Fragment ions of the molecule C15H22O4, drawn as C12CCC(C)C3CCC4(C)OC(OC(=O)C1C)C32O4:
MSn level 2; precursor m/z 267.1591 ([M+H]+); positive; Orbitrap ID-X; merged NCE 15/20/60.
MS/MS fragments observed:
abundant (above 30% of base peak) | 43.0179 [C2H3O+] / 105.0701 [C8H9+] / 203.1430 [C14H19O+] / 207.1380 [C13H19O2+] / 239.1641 [C14H23O3+] / 267.1590 [C15H23O4+]
less abundant (5-30%) | 93.0701 [C7H9+] / 107.0858 [C8H11+] / 193.1587 [C13H21O+] / 221.1536 [C14H21O2+] / 231.1380 [C15H19O2+] / 249.1485 [C15H21O3+]
